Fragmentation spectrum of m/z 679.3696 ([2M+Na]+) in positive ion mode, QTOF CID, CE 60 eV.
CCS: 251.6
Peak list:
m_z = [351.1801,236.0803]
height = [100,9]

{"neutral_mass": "328.1899", "formula": "C18H24N4O2", "precursor_ion": "C36H48N8NaO4+", "name": "2,2-dimethyl-N-[2-(1-phenyl-1H-pyrazol-3-yl)ethyl]morpholine-4-carboxamide", "smiles": "CC1(C)CN(C(=O)NCCc2ccn(-c3ccccc3)n2)CCO1"}
